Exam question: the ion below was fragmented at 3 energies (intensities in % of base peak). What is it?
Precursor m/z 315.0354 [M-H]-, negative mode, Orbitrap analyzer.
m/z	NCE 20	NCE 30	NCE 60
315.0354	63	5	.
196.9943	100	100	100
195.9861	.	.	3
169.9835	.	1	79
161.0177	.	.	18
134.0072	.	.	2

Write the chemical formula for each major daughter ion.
196.9943 C8H6ClN2S-; 169.9835 C7H5ClNS-; 161.0177 C8H5N2S-
What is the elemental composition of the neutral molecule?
C16H13ClN2OS
What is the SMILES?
Cc1cc2sc(NC(=O)Cc3ccccc3)nc2cc1Cl
